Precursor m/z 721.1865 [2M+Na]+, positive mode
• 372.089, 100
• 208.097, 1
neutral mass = 349.0984
formula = C17H19NO5S
groups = amide; sulfone; methoxy; benzene ring
smiles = COc1cc(OC)cc(C(=O)NCCS(=O)(=O)c2ccccc2)c1
name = N-[2-(benzenesulfonyl)ethyl]-3,5-dimethoxybenzamide
instrument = Bruker timsTOF Pro 2
collision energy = 20/40/60 eV combined
ccs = 261.1
